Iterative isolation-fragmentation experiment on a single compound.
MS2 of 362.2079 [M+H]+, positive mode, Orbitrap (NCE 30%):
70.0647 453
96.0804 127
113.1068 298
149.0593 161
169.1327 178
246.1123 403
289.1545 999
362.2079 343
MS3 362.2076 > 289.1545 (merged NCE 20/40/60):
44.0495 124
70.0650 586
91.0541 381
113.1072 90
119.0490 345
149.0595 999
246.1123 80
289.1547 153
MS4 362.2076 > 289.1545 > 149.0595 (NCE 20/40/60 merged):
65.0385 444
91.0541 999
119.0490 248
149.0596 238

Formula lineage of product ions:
C19H28N3O4+ -(C3H7NO)-> C16H21N2O3+ -(C7H12N2O)-> C9H9O2+
1. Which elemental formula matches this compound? C19H27N3O4
2. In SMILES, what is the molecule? CC(C(=O)NC1CCN(CC(=O)N(C)C)CC1)c1ccc2c(c1)OCO2
